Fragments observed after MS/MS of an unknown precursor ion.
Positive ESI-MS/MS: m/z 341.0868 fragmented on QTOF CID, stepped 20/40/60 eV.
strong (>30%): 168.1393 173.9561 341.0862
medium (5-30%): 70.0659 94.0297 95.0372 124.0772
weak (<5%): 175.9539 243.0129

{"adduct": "[M+H]+", "formula": "C15H21BrN2O2", "groups": "amide, pyridine, pyrrolidine, aryl bromide", "smiles": "CCC(CC)C(=O)N1CCC(Oc2cncc(Br)c2)C1"}
